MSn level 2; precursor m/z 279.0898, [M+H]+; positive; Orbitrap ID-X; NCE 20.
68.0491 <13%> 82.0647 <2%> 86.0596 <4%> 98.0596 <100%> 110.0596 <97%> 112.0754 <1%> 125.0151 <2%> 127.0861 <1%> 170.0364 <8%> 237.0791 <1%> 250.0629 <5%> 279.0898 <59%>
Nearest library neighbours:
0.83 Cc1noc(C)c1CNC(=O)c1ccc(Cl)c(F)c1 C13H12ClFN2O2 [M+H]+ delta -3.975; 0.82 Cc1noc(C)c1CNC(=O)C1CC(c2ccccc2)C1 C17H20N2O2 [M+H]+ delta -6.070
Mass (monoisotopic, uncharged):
278.0822
Which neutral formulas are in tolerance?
C14H15ClN2O2 (+1.1 ppm), C7H15ClN8S (-1.3 ppm), C9H16Cl2N6 (+4.2 ppm), C8H16F2O8 (+4.3 ppm), C10H13F3N4S (+4.4 ppm); 18 CHNOPSFCl formulas within 5 ppm
Identify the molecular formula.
C14H15ClN2O2
Notable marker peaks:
125.0151 = chlorobenzyl
SMILES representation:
Cc1noc(C)c1CNC(=O)Cc1cccc(Cl)c1
